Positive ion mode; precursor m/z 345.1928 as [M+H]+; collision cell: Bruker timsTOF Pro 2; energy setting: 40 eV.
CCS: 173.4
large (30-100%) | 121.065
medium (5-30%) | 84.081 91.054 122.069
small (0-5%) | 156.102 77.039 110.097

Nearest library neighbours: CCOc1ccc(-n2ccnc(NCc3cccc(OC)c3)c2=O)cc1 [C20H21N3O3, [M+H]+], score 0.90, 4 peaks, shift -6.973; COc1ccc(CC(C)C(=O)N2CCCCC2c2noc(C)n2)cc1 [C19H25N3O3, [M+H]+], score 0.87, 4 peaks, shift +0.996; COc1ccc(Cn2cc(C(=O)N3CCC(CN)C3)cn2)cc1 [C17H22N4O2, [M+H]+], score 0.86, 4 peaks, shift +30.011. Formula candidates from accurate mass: C11H24N10OS (0.0 ppm), C18H24N4O3 (+2.0 ppm), C12H26F2N4O5 (-4.7 ppm); 43 CHNOPSFCl formulas within 10 ppm. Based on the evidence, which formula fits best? C18H24N4O3. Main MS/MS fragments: 156.102 C8H14NO2+; 121.065 C8H9O+; 91.054 C7H7+; 84.081 C5H10N+; 77.039 C6H5+. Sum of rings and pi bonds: 9. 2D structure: COc1cccc(COC(C)C(=O)N2CCCC(n3cncn3)C2)c1. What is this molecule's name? 2-[(3-methoxyphenyl)methoxy]-1-[3-(1H-1,2,4-triazol-1-yl)piperidin-1-yl]propan-1-one.
